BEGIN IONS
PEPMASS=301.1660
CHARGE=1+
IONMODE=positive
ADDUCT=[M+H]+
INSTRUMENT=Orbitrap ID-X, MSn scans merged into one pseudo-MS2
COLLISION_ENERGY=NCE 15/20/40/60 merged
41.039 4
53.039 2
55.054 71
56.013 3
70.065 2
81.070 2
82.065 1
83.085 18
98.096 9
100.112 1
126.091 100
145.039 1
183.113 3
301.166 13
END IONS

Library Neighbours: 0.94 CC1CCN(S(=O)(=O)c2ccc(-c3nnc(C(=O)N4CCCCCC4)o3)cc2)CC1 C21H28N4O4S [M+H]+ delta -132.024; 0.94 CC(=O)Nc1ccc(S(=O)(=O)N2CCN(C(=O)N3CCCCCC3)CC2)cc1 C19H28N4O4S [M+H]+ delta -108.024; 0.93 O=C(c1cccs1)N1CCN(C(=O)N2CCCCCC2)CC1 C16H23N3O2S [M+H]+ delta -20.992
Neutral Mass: 300.1586
Formula: C16H20N4O2
Precursor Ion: C16H21N4O2+
Fragments: 126.091 C7H12NO+; 83.085 C6H11+; 55.054 C4H7+
Smiles: O=C(NCc1nc(-c2ccccc2)no1)N1CCCCCC1
